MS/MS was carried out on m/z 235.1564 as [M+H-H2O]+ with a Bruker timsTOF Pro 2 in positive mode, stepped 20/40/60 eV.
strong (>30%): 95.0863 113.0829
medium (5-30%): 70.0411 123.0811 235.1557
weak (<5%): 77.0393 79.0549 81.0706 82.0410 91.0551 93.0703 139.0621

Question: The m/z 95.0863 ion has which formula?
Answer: C7H11+
Question: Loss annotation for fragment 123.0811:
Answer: C4H8N4
Question: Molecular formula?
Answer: C12H20N4O2
Question: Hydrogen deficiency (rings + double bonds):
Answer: 5
Question: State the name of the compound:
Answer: 2-(1-hydroxycyclohexyl)-N-methyl-N-[(4H-1,2,4-triazol-3-yl)methyl]acetamide
Question: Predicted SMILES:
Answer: C1CCCCC1(O)CC(=O)N(C)Cc1nnc[nH]1
